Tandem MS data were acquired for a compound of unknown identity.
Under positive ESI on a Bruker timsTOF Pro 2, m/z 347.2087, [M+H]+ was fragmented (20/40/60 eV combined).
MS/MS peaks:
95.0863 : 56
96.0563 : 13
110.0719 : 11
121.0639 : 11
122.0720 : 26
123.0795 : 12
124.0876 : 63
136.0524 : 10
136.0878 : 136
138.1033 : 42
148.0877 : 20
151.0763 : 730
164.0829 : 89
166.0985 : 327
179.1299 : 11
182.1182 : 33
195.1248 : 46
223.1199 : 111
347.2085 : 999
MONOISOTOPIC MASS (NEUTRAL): 346.2005
Report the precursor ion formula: C18H27N4O3+
Which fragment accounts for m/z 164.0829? C8H10N3O+
Which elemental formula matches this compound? C18H26N4O3
Anyone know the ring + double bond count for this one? 8
Groups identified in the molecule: amide; furan
Deduced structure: O=C(c1cc(CC)c(CC)o1)N(C)CC1OCCC1c1nc(C)n[nH]1
